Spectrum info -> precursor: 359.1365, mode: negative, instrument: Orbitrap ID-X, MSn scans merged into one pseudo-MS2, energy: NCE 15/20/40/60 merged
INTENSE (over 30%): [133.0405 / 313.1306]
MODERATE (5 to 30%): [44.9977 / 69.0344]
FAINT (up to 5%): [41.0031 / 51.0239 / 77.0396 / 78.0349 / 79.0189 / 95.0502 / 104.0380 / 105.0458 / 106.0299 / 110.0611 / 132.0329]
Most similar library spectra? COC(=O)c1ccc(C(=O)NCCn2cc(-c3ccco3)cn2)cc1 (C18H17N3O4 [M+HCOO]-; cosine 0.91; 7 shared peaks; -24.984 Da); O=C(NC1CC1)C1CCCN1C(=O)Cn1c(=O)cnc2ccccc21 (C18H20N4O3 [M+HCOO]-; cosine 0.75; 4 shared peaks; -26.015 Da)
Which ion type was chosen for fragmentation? [M+HCOO]-
Enter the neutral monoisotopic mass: 314.1379
What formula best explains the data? C16H18N4O3
Peak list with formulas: 313.1306 C16H17N4O3-, 133.0405 C7H5N2O-, 69.0344 C4H5O-
Note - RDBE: 10
Which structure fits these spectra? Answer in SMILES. Cc1noc(C)c1CC(=O)NCCn1cc(-c2ccoc2)cn1
